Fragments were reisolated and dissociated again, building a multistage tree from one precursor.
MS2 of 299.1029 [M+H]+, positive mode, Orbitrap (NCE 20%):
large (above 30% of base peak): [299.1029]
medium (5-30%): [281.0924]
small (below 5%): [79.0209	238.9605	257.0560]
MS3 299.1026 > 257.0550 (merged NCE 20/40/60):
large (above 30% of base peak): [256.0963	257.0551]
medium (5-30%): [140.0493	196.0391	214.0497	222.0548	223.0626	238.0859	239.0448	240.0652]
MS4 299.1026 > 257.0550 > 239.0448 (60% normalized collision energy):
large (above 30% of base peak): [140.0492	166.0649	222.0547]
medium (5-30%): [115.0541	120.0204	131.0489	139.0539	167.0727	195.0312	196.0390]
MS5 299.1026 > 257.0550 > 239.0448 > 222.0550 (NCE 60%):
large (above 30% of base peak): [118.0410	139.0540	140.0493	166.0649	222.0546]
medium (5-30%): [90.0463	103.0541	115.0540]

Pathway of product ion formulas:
C16H15N2O4+ -(C3H6)-> C13H9N2O4+ -(H2O)-> C13H7N2O3+
formula	C16H14N2O4
smiles	CC(C)c1ccc2oc3nc(N)c(C(=O)O)cc3c(=O)c2c1
name	amlexanox
